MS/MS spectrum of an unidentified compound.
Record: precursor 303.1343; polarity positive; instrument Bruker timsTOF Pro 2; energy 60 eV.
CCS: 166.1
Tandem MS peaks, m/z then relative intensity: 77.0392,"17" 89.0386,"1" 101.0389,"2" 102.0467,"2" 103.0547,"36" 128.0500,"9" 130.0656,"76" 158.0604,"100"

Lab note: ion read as [M+H]+, so M = 303.1343 - 1.0073 = 302.1270 Da.
Formula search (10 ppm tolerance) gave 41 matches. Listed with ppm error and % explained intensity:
C16H18N2O4 +1.2 ppm, 100%
C17H14N6 -3.2 ppm, 59%
C9H15FN8O3 +6.3 ppm, 96%
C14H15FN6O -7.0 ppm, 100%
Tie-break: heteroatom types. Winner C16H18N2O4 (+1.2 ppm, RDBE 9); runner-up C14H15FN6O needs more element kinds.
Product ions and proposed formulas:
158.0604 C10H8NO+, loss of C6H11NO3
130.0656 C9H8N+, loss of C7H11NO4; indolylmethyl (quinolinium)
128.0500 C9H6N+, loss of C7H13NO4
77.0392 C6H5+, loss of C10H14N2O4; phenyl
Annotation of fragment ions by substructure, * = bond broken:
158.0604 *C(=O)c1cn(C)c2ccccc12
130.0656 *c1cn(C)c2ccccc12
128.0500 *c1cn(C)c2ccccc12
Note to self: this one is c12ccccc1c(C(=O)N1CCOCC1CC(=O)O)cn2C, C16H18N2O4.
